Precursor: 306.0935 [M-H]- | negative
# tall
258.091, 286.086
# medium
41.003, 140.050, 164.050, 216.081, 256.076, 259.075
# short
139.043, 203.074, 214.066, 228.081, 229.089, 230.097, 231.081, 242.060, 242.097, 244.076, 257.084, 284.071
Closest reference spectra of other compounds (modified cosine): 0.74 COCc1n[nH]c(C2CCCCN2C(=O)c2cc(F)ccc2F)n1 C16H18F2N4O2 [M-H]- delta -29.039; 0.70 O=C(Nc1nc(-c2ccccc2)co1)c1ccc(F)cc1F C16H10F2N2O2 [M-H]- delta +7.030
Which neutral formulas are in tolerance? C19H14FNO2 (-0.3 ppm), C11H16ClF2N5O (-1.2 ppm), C10H17N3O8 (-2.6 ppm); 23 CHNOPSFCl formulas within 5 ppm
Neutral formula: C19H14FNO2
Fragment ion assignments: 286.086 C19H12NO2-; 259.075 C18H11O2-; 258.091 C18H12NO-; 242.097 C18H12N-; 216.081 C16H10N-; 214.066 C16H8N-; 140.050 C10H6N-; 41.003 C2HO-
Propose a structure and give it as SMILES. N#CCc1ccccc1C#Cc1ccc(CCC(=O)O)c(F)c1
Which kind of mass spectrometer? Orbitrap ID-X, MSn scans merged into one pseudo-MS2
Energy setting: merged NCE 15/20/40/60
